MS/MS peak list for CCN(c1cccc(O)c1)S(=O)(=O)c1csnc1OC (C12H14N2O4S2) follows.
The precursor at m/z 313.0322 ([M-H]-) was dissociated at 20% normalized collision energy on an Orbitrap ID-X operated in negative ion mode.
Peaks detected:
strong (>30%): 313.0327 [C12H13N2O4S2-] 217.0445 177.9642 [C4H4NO3S2-]
medium (5-30%): 281.0064 [C11H9N2O3S2-] 249.0708 114.0023 [C4H4NOS-]
weak (<5%): 206.0286 188.0053 161.9694 [C4H4NO2S2-] 134.0614 [C8H8NO-]
